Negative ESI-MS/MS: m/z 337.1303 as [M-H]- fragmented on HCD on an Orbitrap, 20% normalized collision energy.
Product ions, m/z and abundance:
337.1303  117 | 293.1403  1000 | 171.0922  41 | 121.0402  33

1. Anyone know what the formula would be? C18H18N4O3
2. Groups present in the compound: carboxylic acid; amide; benzene ring; pyridine; imidazole
3. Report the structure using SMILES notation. CC(C)C(NC(=O)c1ccc(C(=O)O)cn1)c1nc2ccccc2[nH]1
